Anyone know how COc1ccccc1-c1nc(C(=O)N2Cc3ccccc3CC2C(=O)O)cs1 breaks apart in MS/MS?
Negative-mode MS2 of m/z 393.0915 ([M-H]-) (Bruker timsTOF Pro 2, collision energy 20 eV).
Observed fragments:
  Peak m/z  INTENSITY Annotation
  393.0924        100 C21H17N2O4S-
  375.0808          9 C21H15N2O3S-
  361.0663         17 C20H13N2O3S-
  349.1025         97 C20H17N2O2S-
  334.0794          7 C19H14N2O2S-
  317.0761         16 C19H13N2OS-
  301.0983          2
  216.0494          3
  190.0334          6  C10H8NOS-
